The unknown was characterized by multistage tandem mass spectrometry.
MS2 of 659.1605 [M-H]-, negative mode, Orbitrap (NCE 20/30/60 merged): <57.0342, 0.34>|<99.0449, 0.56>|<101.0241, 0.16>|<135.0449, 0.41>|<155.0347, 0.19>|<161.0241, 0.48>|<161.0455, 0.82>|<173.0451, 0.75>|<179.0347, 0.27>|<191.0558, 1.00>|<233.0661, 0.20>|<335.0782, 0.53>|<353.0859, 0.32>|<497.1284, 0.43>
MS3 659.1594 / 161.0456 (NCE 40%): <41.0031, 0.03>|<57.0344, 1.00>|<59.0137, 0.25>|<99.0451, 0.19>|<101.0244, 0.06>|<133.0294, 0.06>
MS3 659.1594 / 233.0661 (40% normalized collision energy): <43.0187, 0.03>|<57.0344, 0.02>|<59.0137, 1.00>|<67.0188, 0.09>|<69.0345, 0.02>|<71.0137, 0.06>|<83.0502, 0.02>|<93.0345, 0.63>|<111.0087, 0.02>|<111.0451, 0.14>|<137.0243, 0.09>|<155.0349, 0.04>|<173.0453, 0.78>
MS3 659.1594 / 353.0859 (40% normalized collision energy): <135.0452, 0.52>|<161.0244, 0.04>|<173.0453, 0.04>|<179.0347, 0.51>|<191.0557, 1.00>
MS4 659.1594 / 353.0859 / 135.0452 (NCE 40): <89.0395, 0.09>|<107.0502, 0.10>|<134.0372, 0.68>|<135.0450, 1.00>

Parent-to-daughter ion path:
C31H31O16-, minus C25H22O11 gives C6H9O5-
C31H31O16-, minus C22H18O9 gives C9H13O7-
C31H31O16-, minus C15H14O7 gives C16H17O9-, minus C8H10O7 gives C8H7O2-
- Which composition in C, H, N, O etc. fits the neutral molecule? C31H32O16
- Can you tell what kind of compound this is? Pentacarboxylic acids and derivatives
- What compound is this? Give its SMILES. C(=O)(O)CC(C)(O)CC(=O)OC1C(OC(=O)C=Cc2ccc(O)c(O)c2)CC(O)(C(=O)O)CC1OC(=O)C=Cc1ccc(O)c(O)c1
